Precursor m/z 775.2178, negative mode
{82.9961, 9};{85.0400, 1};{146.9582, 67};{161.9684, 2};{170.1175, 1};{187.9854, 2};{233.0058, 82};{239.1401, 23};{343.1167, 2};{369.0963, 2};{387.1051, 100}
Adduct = [2M-H]-
Formula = C16H24N2O5S2
Groups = carboxylic acid; amide; sulfonamide; thiophene
Smiles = C(=O)(O)C1CCCCCCC1NC(=O)C(C)NS(=O)(=O)c1cccs1
Instrument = Bruker timsTOF Pro 2
Collision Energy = 60 eV
Ccs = 256.2
